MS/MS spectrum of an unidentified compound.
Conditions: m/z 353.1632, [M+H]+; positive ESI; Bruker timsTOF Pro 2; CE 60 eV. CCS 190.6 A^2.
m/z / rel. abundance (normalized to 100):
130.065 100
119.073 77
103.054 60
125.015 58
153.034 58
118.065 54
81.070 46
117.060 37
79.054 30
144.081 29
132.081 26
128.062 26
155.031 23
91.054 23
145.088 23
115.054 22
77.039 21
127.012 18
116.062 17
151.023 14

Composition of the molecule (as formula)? C18H25ClN2O3. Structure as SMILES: COC1CCC(NC(=O)N2CCOC(c3ccc(Cl)cc3)C2)CC1.
